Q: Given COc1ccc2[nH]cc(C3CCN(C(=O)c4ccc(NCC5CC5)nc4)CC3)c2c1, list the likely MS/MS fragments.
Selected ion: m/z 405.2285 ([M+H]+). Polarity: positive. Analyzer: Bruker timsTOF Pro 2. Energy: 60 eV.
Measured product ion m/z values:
mass/charge,int
66.0339,56
78.0339,45
93.0448,164
106.0527,46
118.0531,35
119.0612,47
121.0400,999
123.0536,41
132.0684,36
133.0402,145
146.0608,40
147.0575,61
148.0998,98
160.0762,34
173.0829,42
175.0872,186
